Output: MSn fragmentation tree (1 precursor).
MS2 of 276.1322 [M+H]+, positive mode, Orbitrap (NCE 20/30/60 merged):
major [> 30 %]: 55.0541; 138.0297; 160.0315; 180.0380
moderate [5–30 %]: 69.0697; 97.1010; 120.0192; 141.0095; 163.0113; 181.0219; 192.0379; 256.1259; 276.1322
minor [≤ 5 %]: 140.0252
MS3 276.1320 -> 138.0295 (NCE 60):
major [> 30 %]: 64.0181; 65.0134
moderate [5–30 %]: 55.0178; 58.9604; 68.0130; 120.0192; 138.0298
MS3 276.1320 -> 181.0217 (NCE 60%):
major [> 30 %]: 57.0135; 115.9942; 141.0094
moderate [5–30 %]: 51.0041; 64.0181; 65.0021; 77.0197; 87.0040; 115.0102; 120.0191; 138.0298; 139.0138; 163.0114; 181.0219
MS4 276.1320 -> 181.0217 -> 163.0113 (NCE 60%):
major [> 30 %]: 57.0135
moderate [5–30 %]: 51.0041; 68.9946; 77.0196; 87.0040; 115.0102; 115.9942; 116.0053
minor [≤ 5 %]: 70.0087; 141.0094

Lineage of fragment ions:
C12H17F3N3O+ -(C4H14FN)-> C8H3F2N2O+ -(H2O)-> C8HF2N2+
Q: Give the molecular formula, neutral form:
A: C12H16F3N3O
Q: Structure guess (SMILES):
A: CC(C)C1CC(NC(=O)c2[nH]ncc2C(F)(F)F)C1
